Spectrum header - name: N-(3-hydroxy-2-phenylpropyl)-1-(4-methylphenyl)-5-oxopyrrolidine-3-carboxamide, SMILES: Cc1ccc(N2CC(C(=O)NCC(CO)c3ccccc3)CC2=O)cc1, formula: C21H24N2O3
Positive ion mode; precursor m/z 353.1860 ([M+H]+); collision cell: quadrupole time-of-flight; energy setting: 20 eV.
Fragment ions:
117.071 24 C9H9+
120.082 100 C8H10N+
216.103 42 C13H14NO2+
234.113 48 C13H16NO3+
335.176 10 C21H23N2O2+
353.187 81 C21H25N2O3+
